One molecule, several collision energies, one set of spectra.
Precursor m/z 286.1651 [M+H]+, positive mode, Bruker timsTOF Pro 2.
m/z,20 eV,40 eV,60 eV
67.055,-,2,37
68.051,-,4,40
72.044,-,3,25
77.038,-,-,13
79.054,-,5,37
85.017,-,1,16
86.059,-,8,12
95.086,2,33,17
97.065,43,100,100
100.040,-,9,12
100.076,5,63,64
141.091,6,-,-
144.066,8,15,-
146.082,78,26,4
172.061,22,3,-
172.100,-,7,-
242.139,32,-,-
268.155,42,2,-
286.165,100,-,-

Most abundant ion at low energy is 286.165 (C14H24NO5+); at high energy it is 97.065 (C6H9O+).
Main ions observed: 268.155 C14H22NO4+; 242.139 C12H20NO4+; 172.061 C7H10NO4+; 146.082 C6H12NO3+; 144.066 C6H10NO3+; 100.076 C5H10NO+; 100.040 C4H6NO2+; 97.065 C6H9O+
Composition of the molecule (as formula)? C14H23NO5
Write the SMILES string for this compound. COC1(C(=O)O)CCN(C(=O)C2C(C)OC(C)C2C)C1
